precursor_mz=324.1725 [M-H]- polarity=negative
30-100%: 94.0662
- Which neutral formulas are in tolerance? C16H24FN3O3 (-1.2 ppm), C19H23N3O2 (+2.3 ppm), C9H24FN9OS (-3.3 ppm), C11H27N5O4S (+4.3 ppm), C14H23F4N3O (+6.3 ppm); 27 CHNOPSFCl formulas within 10 ppm
- Suggest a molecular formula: C19H23N3O2
- The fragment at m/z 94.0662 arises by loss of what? C13H14N2O2
- Sum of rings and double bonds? 10
- Structural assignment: CCc1[nH]ccc1C(=O)NCC1CC(=O)N(C)C1c1ccccc1
- Molecule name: 2-ethyl-N-{[(2R,3S)-1-methyl-5-oxo-2-phenylpyrrolidin-3-yl]methyl}-1H-pyrrole-3-carboxamide
- Instrument: Bruker timsTOF Pro 2
- Collision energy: 60 eV
- Collision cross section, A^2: 181.8
